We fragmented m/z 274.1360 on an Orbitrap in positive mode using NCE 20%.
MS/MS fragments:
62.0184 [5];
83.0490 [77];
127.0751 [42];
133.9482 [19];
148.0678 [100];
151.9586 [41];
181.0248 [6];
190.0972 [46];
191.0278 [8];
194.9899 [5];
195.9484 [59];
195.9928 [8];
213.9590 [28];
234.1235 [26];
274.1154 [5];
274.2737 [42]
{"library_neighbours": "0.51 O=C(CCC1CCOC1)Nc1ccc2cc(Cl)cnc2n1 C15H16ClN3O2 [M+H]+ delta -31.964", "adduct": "[M+H]+", "formula": "C12H17F2N3O2", "precursor_ion": "C12H18F2N3O2+", "rdbe": "5"}
